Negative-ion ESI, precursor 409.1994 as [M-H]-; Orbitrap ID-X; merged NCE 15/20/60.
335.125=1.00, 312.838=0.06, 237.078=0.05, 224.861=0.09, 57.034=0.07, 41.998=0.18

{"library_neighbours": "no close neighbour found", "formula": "C21H26N6O3", "diagnostic_ions": "41.998 = cyanate", "groups": "amide, carbamate, benzene ring, imidazole", "smiles": "CN(CCNc1ccc2ncc(-c3ccc(C(N)=O)cc3)n2n1)C(=O)OC(C)(C)C"}
